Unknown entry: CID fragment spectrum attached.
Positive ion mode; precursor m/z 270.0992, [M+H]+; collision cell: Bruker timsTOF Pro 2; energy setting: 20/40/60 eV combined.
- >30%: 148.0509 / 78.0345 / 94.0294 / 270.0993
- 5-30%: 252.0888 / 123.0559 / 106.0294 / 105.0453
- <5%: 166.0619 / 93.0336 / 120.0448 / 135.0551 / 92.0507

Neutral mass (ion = [M+H]+): 270.0992 - 1.0073 = 269.0919 Da.
Got 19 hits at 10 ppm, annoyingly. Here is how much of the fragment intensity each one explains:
C10H12FN5O3 -1.8 ppm, 100%
C13H11N5O2 +2.4 ppm, 100%
C11H16N3O3P -3.7 ppm, 100%
C12H16ClN3O2 -4.4 ppm, 100%
C8H12ClN9 +5.6 ppm, 94%
Tied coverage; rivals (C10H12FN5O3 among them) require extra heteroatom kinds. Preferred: C13H11N5O2, +2.4 ppm, RDBE 11.
Product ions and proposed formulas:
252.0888 C13H10N5O+, loss of water (H2O)
148.0509 C7H6N3O+, loss of C6H6N2O
123.0559 C6H7N2O+, loss of C7H5N3O
106.0294 C6H4NO+, loss of C7H8N4O
105.0453 C6H5N2+, loss of C7H7N3O2
78.0345 C5H4N+, loss of C8H8N4O2
Product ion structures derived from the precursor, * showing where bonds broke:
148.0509 *Cc1nc(-c2ccco2)n[nH]1
123.0559 *NC(=O)c1ccccn1
106.0294 *C(=O)c1ccccn1
78.0345 *c1ccccn1
Formula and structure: C13H11N5O2; O=C(NCc1nc(-c2ccco2)n[nH]1)c1ccccn1
